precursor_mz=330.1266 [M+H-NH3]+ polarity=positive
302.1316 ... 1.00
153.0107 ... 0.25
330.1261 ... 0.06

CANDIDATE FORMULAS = C16H26O6S (+2.5 ppm), C19H23ClN2O2 (+3.1 ppm), C17H27FO2S2 (+6.4 ppm), C14H21ClF2N6 (-7.4 ppm), C14H25F3O4S (+9.6 ppm); 71 CHNOPSFCl formulas within 10 ppm
FORMULA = C19H23ClN2O2
PRECURSOR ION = C19H21ClNO2+
NEUTRAL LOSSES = CO (carbon monoxide) to 302.1316
SMILES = Cc1ccc(C(=O)NC2(C(N)=O)C3CC4CC(C3)CC2C4)c(Cl)c1
INSTRUMENT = Bruker timsTOF Pro 2
COLLISION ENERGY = 20 eV
CCS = 172.9
